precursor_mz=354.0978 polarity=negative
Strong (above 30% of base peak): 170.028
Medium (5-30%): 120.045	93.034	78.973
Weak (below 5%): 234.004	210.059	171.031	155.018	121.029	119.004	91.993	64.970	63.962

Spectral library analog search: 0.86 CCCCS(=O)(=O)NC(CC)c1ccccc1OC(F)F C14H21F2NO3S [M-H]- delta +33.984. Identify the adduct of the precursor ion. [M-H]-. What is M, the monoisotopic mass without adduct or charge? 355.1054. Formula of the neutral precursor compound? C17H19F2NO3S. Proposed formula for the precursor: C17H18F2NO3S-. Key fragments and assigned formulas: 170.028 C7H8NO2S-; 93.034 C6H5O-; 78.973 HNO2S-. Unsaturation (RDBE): 8. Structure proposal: CCC(NS(=O)(=O)Cc1ccccc1)c1ccccc1OC(F)F. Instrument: Bruker timsTOF Pro 2. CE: 40 eV. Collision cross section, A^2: 173.4.
